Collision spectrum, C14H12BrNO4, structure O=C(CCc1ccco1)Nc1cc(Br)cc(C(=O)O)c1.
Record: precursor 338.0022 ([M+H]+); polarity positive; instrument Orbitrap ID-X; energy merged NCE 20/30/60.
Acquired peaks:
<peaks>
	(53.0383;10)
	(67.0539;11)
	(81.0330;100)
	(95.0487;27)
	(123.0436;4)
	(137.0465;7)
	(197.9544;31)
	(215.9651;5)
	(319.9911;8)
	(338.0017;13)
</peaks>
